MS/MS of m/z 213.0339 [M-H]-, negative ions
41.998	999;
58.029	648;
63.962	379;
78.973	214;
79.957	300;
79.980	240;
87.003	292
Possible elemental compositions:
C8H10N2O3S (-0.2 ppm), C6H12FO5P (+2.5 ppm), C11H6F4 (+2.9 ppm); 11 CHNOPSFCl formulas within 5 ppm
What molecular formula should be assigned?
C8H10N2O3S
Product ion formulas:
79.980 H2NO2S-, 79.957 O3S-, 78.973 HNO2S-, 63.962 O2S-, 58.029 C2H4NO-, 41.998 CNO-
What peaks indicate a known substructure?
41.998 = cyanate
Class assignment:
Benzene and substituted derivatives / Benzenesulfonamides
Top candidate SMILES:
CC(=O)NS(=O)(=O)c1ccc(N)cc1
Known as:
sulfacetamide
Which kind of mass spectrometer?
Orbitrap ID-X
Collision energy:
NCE 60
